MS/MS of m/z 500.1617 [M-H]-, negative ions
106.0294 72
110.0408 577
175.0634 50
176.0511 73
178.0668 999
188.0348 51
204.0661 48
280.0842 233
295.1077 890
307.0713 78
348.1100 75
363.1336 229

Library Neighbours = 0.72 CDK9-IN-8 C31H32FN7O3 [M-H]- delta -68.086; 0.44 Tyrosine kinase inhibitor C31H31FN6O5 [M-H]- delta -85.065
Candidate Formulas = C28H24FN3O5 (-2.0 ppm), C13H32Cl2F2N9O3P (-4.2 ppm), C21H24ClF4N7O (+4.5 ppm); 180 CHNOPSFCl formulas within 5 ppm
Formula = C28H24FN3O5
Precursor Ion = C28H23FN3O5-
Class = Organic oxygen compounds > Organooxygen compounds > Ethers
Groups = amide; methoxy; benzene ring; pyridine; aryl fluoride
Smiles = COc1cc2nccc(Oc3ccc(NC(=O)C4(C(=O)Nc5ccc(F)cc5)CC4)cc3)c2cc1OC
Name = Cabozantinib
Instrument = Orbitrap ID-X
Collision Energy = 45% (normalized)
